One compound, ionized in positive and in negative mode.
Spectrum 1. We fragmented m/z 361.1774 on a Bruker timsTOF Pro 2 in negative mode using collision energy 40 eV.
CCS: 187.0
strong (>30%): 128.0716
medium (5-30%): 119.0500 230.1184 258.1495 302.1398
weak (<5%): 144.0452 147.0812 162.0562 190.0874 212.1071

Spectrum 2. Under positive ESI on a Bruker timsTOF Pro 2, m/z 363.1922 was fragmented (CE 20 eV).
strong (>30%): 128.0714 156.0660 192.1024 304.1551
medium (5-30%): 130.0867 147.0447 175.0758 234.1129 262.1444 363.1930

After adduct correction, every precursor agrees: 362.1847 from 361.1774 as [M-H]-; 362.1849 from 363.1922 as [M+H]+.
1. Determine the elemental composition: C19H26N2O5
2. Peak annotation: from the [M-H]- precursor, 302.1398 C17H20NO4-; 258.1495 C16H20NO2-; 230.1184 C14H16NO2-; 128.0716 C6H10NO2-; 119.0500 C8H7O-
3. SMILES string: CCOc1ccccc1C(CC(=O)N1CCC(C)(C(=O)O)C1)NC(C)=O
4. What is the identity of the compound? 1-[3-acetamido-3-(2-ethoxyphenyl)propanoyl]-3-methylpyrrolidine-3-carboxylic acid
